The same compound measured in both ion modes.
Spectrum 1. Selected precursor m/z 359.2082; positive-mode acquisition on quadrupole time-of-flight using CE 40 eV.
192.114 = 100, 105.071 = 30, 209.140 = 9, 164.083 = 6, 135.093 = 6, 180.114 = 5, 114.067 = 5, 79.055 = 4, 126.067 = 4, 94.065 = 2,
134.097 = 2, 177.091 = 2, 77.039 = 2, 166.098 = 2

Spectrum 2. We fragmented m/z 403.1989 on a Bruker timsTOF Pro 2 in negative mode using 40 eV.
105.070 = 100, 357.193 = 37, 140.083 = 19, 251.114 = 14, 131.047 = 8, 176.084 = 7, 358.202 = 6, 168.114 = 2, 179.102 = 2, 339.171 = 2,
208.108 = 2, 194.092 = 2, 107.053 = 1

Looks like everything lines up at 358.2009 from 359.2082 as [M+H]+; 358.2007 from 403.1989 as [M+HCOO]- neutral.
Question: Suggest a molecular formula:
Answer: C19H26N4O3
Question: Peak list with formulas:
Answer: from the [M+HCOO]- precursor, 357.193 C19H25N4O3-; 251.114 C11H15N4O3-; 176.084 C9H10N3O-; 140.083 C6H10N3O-; 105.070 C8H9-
Question: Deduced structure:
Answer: Cc1cccc(CC(=O)NCC2CC(c3nn(C)c(=O)n3C)CC2O)c1
